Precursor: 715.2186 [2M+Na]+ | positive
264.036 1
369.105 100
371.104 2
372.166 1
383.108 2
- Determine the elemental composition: C15H17F3N2O4
- Rings/DBs: 7
- Instrument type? Bruker timsTOF Pro 2
- Which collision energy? 40 eV
- Collision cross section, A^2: 244.2
